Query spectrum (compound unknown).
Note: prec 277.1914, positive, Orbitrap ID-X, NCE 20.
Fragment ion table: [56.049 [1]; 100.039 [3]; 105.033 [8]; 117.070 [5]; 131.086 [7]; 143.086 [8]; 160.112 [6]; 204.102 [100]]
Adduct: [M+H]+
Formula: C16H24N2O2
Smiles: c1ccc(C2(N)CCN(C(=O)OC(C)(C)C)CC2)cc1
